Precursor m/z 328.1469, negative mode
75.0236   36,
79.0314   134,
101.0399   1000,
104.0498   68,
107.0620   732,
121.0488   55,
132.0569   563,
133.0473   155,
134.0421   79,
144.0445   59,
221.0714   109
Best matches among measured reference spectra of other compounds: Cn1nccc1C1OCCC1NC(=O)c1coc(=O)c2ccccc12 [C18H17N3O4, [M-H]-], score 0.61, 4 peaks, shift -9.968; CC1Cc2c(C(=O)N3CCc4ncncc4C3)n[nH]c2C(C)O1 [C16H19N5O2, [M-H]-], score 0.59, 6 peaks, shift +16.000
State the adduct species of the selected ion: [M-H]-
Mass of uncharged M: 329.1540
Formulas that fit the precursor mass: C18H20FN3O2 (+0.7 ppm), C11H20FN9S (-1.4 ppm), C15H24FN3O2S (-9.6 ppm); 39 CHNOPSFCl formulas within 10 ppm
Formula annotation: C18H20FN3O2
Assign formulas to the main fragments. 132.0569 C7H6N3-, 107.0620 C6H7N2-, 101.0399 C8H5-
Anyone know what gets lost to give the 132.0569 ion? C11H13FO2
Structure, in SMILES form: CC1Cc2c(C(=O)N3CCc4cccc(F)c4C3)n[nH]c2C(C)O1
Instrument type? Bruker timsTOF Pro 2
Energy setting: 60 eV
Collision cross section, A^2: 198.2
